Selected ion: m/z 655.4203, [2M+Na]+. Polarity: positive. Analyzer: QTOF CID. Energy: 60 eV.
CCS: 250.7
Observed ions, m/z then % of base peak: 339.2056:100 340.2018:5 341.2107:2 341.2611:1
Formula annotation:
C19H28N2O2
Molecular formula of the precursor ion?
C38H56N4NaO4+
